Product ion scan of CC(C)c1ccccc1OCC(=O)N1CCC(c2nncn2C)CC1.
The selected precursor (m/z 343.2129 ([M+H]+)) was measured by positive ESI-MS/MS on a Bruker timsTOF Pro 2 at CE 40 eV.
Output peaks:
82.0660:7[C5H8N+] 84.0563:4[C3H6N3+] 91.0549:5[C7H7+] 96.0817:16[C6H10N+] 110.0723:100[C5H8N3+] 121.0656:16[C8H9O+] 123.0803:4[C8H11O+] 124.0875:3[C6H10N3+] 149.0972:7[C10H13O+] 150.1036:9[C8H12N3+] 165.1146:7[C8H13N4+] 167.1302:19[C8H15N4+] 198.0924:3[C13H12NO+] 200.1077:3[C13H14NO+] 207.1251:56[C10H15N4O+] 240.1392:5[C16H18NO+] 242.1543:4[C16H20NO+] 283.1563:9[C16H19N4O+] 301.1669:14[C16H21N4O2+] 325.2035:6[C19H25N4O+]
Collision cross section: 179.4
